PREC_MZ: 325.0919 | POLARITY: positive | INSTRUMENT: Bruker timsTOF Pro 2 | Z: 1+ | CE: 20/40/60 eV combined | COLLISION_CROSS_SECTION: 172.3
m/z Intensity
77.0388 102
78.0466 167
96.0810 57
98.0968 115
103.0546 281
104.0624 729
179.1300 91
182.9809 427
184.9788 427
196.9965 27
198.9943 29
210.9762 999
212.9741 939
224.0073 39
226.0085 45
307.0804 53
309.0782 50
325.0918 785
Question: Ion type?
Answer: [M+H]+
Question: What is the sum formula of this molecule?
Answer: C15H21BrN2O
Question: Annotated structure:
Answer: Cc1cc(C(=O)NCC2CCN(C)C2)c(C)cc1Br
Question: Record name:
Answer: 4-bromo-2,5-dimethyl-N-[(1-methylpyrrolidin-3-yl)methyl]benzamide
